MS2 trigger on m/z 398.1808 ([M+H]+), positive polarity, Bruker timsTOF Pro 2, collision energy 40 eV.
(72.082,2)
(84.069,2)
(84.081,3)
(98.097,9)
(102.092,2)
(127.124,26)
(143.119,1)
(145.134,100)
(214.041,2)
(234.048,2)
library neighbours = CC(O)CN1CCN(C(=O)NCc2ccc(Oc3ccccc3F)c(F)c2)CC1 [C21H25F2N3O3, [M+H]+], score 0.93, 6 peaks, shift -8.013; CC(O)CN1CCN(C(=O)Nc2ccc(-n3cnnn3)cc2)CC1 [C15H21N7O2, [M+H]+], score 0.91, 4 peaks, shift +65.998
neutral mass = 397.1726
formula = C18H22F3N5O2
fragments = 145.134 C7H17N2O+, 127.124 C7H15N2+, 98.097 C6H12N+
smiles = CC(O)CN1CCN(C(=O)Nc2cnn(-c3ccccc3)c2C(F)(F)F)CC1
